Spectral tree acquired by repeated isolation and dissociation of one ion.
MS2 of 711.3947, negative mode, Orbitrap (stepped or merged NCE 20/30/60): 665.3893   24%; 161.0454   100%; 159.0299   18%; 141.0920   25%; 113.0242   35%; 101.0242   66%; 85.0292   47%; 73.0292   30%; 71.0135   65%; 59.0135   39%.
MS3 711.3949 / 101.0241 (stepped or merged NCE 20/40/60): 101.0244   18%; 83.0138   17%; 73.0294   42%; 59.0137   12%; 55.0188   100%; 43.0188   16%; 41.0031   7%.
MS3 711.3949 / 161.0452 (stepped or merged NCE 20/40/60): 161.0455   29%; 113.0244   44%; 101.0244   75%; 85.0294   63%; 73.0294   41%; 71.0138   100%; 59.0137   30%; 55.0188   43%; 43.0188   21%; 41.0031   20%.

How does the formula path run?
C37H59O13-, minus C33H54O10 gives C4H5O3-
C37H59O13-, minus C31H50O8 gives C6H9O5-
adduct: [M+HCOO]-
formula: C36H58O11
class: Steroids and steroid derivatives / Steroidal glycosides
smiles: CC(C)=CCC(O)C(C)(O)C1C(O)CC2(C)C3CC=C4C(CC(O)C(OC5OC(CO)C(O)C(O)C5O)C4(C)C)C3(C)C(=O)CC12C
